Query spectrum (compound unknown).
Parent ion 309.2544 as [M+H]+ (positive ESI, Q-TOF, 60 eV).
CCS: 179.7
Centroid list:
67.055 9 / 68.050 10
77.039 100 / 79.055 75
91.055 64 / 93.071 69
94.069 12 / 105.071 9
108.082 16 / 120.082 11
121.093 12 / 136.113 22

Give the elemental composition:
C18H32N2O2
Can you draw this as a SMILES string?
COCC(CC(C)(C)C)NC(=O)N1C2CCC1CC1(CC1)C2
Identify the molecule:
N-(1-methoxy-4,4-dimethylpentan-2-yl)-8-azaspiro[bicyclo[3.2.1]octane-3,1'-cyclopropane]-8-carboxamide
